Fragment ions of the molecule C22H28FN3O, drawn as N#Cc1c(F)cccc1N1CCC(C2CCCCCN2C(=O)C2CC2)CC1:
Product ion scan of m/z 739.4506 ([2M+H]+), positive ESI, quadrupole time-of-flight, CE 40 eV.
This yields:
370.2293  100 = C22H29FN3O+; 302.2027  12 = C18H25FN3+; 166.1604  2 = C11H20N+
